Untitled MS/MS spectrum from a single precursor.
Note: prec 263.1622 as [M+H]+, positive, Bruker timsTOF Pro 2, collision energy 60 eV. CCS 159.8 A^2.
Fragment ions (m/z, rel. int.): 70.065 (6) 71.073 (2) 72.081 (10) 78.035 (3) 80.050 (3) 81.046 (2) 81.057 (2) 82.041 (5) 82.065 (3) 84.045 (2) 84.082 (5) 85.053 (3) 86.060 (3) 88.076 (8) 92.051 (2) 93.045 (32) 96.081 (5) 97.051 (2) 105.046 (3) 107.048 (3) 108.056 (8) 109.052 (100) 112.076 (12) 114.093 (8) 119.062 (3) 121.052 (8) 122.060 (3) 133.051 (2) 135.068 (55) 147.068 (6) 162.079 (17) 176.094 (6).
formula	C12H18N6O
groups	tertiary amine, aniline nitrogen, morpholine, pyrimidine
smiles	Cc1cc(NCC2CN(C)CCO2)n2ncnc2n1
